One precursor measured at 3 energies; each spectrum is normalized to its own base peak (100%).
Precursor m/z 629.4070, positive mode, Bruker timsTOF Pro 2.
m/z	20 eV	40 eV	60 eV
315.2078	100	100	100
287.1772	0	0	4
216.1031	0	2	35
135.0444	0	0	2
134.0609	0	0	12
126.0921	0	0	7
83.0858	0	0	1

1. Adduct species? [2M+H]+
2. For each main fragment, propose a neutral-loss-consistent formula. 315.2078 C19H27N2O2+, 216.1031 C13H14NO2+, 134.0609 C8H8NO+
3. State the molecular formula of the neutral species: C19H26N2O2
4. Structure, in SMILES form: Cc1cc(C(=O)N2CCCC(C)C2)ccc1NC(=O)C1CCC1
